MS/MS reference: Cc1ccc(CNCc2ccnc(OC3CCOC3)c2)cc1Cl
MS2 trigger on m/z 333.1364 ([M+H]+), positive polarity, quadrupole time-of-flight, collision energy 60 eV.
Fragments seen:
77.0393=464 [C6H5+] 96.0448=21 [C5H6NO+] 102.0469=54 [C8H6+] 103.0547=666 [C8H7+] 104.0622=265 [C8H8+] 139.0314=1000 [C8H8Cl+]
CCS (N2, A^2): 192.0
